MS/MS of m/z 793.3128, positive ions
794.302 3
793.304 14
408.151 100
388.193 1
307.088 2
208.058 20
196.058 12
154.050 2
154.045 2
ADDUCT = [2M+Na]+
FORMULA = C18H22F3N3O3
GROUPS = amide, lactam, benzene ring, trifluoromethyl
SMILES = CC(NC(=O)C1CC(=O)N(Cc2cccc(C(F)(F)F)c2)C1)C(=O)N(C)C
INSTRUMENT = Bruker timsTOF Pro 2
COLLISION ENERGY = stepped 20/40/60 eV
CCS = 255.4
